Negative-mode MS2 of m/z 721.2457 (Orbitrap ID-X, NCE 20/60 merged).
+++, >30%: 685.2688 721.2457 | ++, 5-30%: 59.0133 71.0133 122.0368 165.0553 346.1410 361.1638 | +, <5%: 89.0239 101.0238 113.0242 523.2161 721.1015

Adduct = [M+Cl]-
Formula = C32H46O16
Rdbe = 10
Class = Lignans, neolignans and related compounds / Lignan glycosides
Groups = phenol; alcohol; methoxy; glycoside; benzene ring
Smiles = COc1cc(CC(COC2OC(CO)C(O)C(O)C2O)C(COC2OC(CO)C(O)C(O)C2O)Cc2ccc(O)c(OC)c2)ccc1O
Name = Secoisolariciresinol diglucoside
Main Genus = Linum
